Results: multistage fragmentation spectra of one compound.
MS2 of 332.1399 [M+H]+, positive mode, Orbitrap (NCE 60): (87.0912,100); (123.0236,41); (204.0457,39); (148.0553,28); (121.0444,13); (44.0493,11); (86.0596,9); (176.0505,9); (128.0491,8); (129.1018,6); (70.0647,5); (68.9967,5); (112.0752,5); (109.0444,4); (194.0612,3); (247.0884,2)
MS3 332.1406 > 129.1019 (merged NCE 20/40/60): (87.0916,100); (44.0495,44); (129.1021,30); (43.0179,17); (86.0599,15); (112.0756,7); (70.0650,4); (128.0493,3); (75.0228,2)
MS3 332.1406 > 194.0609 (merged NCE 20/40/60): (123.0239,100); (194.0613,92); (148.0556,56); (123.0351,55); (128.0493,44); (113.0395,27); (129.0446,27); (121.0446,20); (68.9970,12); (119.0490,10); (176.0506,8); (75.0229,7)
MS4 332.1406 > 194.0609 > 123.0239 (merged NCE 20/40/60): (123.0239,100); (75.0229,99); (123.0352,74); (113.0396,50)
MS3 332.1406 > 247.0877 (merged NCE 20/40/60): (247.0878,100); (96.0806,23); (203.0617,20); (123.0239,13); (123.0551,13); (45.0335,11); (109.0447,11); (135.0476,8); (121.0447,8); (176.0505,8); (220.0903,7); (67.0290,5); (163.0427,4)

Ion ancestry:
C17H19FN3O3+ -(C11H6FNO2)-> C6H13N2O+
C17H19FN3O3+ -(C4H7NO)-> C13H12FN2O2+
Question: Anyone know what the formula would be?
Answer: C17H18FN3O3
Question: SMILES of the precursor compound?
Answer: CC(=O)N1CCN(C(=O)Cc2cc(-c3ccc(F)cc3)on2)CC1
